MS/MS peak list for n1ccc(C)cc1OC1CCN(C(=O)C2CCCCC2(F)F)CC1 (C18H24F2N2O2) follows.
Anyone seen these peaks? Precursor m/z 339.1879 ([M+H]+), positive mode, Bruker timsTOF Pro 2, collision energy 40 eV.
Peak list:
110.0603  100, 84.0812  54, 99.0608  24, 92.0499  13, 147.0620  9, 67.0549  7, 210.1292  6, 119.0671  6
Ion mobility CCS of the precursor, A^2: 175.3
